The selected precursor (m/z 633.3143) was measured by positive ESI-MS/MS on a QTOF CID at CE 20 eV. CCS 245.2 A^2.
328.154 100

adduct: [2M+Na]+
formula: C17H23NO4
